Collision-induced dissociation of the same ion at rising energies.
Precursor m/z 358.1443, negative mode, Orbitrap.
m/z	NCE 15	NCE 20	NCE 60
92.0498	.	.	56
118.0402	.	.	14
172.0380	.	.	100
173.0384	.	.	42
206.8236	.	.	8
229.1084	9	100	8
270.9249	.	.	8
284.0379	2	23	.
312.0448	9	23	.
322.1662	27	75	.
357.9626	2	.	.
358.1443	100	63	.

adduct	[M+Cl]-
formula	C18H21N5O
smiles	n1nc(C(CC(C)C)NC(=O)Nc2ccccc2)n2ccccc12
